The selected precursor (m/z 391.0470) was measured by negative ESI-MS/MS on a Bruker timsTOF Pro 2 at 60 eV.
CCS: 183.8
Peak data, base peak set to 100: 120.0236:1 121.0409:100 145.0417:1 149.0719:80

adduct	[M-H]-
formula	C18H18BrFN2O2
smiles	CC(CC(=O)N1CCCc2cc[nH]c(=O)c21)c1ccc(F)c(Br)c1
